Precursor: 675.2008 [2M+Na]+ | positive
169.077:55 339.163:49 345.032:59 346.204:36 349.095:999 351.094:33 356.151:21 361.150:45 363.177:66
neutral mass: 326.1067
formula: C18H15FN2O3
smiles: C1OCc2ccc(NC(=O)c3cc4c(cc3F)NC(=O)CC4)cc21
name: N-(1,3-dihydro-2-benzofuran-5-yl)-7-fluoro-2-oxo-1,2,3,4-tetrahydroquinoline-6-carboxamide
instrument: Bruker timsTOF Pro 2
collision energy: 20/40/60 eV combined
ccs: 258.7
